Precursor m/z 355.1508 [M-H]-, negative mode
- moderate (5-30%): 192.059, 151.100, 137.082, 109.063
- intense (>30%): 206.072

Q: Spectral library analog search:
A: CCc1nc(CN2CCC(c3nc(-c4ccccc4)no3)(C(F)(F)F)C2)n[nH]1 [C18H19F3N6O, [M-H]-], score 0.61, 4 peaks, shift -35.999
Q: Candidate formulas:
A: C18H29O3PS (+1.6 ppm), C15H19F3N6O (+2.3 ppm), C19H23F3O3 (-5.2 ppm), C14H21FN6O4 (-7.7 ppm); 68 CHNOPSFCl formulas within 10 ppm
Q: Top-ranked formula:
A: C15H19F3N6O
Q: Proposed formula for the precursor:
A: C15H18F3N6O-
Q: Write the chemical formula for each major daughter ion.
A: 137.082 C6H9N4-
Q: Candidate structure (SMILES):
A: C1(c2nc(C3CC3)no2)(C(F)(F)F)CCN(Cc2n[nH]c(CC)n2)C1
Q: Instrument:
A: Bruker timsTOF Pro 2
Q: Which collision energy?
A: 40 eV
Q: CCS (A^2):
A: 201.3
